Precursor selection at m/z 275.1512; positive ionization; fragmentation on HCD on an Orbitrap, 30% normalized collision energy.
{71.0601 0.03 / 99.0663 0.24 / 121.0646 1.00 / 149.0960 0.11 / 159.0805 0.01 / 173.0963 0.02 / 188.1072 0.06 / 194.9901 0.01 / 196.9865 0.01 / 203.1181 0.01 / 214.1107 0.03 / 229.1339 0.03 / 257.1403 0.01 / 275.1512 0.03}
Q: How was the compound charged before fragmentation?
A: [M+H]+
Q: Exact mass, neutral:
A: 274.1430
Q: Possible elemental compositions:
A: C11H19FN4O3 (-0.7 ppm), C12H23N2O3P (-2.6 ppm), C14H18N4O2 (+3.5 ppm); 7 CHNOPSFCl formulas within 5 ppm
Q: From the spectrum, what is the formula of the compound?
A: C14H18N4O2
Q: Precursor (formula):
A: C14H19N4O2+
Q: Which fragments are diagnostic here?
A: 121.0646 = methoxybenzyl
Q: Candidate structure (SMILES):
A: COc1ccc(CC(C)C(=O)Nc2cn(C)nn2)cc1
